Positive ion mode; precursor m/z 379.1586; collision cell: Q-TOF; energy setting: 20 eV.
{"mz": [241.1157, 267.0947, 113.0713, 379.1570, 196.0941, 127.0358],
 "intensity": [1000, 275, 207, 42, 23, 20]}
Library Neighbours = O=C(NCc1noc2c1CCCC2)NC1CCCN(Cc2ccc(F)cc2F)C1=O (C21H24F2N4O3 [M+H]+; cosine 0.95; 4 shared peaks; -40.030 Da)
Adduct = [M+H]+
Formula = C18H20F2N4O3
Groups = lactam, urea, benzene ring, aryl fluoride
Smiles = Cc1cc(CNC(=O)NC2CCCN(Cc3ccc(F)cc3F)C2=O)no1
